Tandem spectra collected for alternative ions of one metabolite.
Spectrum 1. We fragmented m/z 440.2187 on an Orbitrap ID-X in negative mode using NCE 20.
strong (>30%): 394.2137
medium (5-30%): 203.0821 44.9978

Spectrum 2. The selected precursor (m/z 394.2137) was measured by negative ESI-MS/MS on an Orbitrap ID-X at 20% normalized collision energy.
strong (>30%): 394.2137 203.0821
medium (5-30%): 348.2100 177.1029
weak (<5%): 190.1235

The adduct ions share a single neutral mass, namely 395.2205 from 440.2187 as [M+HCOO]-, 395.2210 from 394.2137 as [M-H]-.
Formula: C23H29N3O3
Fragments: from the [M-H]- precursor, 203.0821 C11H11N2O2-; 190.1235 C12H16NO-; 177.1029 C10H13N2O-
Smiles: CC(NC(=O)C(c1ccccc1)N1CCC(O)CC1)C(=O)NCc1ccccc1
